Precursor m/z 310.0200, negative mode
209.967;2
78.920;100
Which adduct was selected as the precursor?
[M-H]-
What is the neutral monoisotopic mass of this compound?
311.0269
Which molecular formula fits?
C12H14BrN3O2
Hallmark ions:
78.920 = bromide
Identify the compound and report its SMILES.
CC(C)OCC(=O)Nc1cc(Br)c2cc[nH]c2n1
Instrument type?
Bruker timsTOF Pro 2
Which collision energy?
60 eV
CCS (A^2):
163.4
